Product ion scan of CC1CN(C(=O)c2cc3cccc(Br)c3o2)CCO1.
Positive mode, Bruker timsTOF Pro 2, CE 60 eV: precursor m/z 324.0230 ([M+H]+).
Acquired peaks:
strong (>30%): 166.9498 [C7H4Br+]
medium (5-30%): 88.0318 [C7H4+] 222.9395 [C9H4BrO2+]
